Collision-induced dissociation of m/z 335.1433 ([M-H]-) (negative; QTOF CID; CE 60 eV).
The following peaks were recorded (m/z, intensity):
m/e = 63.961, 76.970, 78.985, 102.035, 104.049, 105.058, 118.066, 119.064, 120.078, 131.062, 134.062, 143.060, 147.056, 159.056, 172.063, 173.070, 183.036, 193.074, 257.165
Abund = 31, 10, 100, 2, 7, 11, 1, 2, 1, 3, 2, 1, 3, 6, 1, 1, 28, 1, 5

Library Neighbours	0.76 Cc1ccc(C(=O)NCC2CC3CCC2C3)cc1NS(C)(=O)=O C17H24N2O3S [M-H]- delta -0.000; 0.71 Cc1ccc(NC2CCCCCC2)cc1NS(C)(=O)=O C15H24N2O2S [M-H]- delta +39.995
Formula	C17H24N2O3S
Fragments	183.036 C8H9NO2S-; 78.985 CH3O2S-; 63.961 O2S-
Rdbe	7
Groups	amide; aniline nitrogen; sulfonamide; benzene ring
Smiles	Cc1ccc(C(=O)NC2CC23CCCCC3)cc1NS(C)(=O)=O
Name	3-methanesulfonamido-4-methyl-N-{spiro[2.5]octan-1-yl}benzamide
